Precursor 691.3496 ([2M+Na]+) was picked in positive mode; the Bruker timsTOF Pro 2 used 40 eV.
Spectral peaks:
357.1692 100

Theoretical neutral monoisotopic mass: 334.1794
State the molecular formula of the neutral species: C20H22N4O
Which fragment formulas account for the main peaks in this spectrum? 357.1692 C20H22N4NaO+
Unsaturation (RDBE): 12
